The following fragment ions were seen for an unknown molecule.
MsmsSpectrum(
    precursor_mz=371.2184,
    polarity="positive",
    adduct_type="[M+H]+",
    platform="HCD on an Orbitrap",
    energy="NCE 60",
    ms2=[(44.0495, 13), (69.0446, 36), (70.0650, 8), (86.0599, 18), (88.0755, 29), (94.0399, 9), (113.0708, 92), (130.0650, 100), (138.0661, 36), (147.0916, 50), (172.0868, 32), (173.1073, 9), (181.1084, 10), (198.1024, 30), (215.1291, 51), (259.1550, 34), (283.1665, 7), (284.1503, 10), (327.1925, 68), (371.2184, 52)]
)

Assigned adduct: [M+H]+. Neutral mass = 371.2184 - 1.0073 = 370.2111 Da.
Of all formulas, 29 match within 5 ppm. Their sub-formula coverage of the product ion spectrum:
C19H34N2OS2 -0.4 ppm, 56%
C19H26N6O2 -1.6 ppm, 100%
C10H28FN10O2P -1.9 ppm, 63%
C16H27FN6O3 -4.7 ppm, 64%
Chosen: C19H26N6O2. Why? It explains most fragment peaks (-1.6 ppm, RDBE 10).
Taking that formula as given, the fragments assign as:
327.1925 C17H23N6O+, loss of C2H4O
284.1503 C15H18N5O+, loss of morpholine (C4H9NO)
88.0755 C4H10NO+, loss of C15H17N5O
86.0599 C4H8NO+, loss of C15H19N5O
44.0495 C2H6N+, loss of C17H21N5O2
Everything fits N-(2,5-dimethylphenyl)-4,6-di(morpholin-4-yl)-1,3,5-triazin-2-amine, C19H26N6O2, SMILES Cc1ccc(C)c(Nc2nc(N3CCOCC3)nc(N3CCOCC3)n2)c1.
Closely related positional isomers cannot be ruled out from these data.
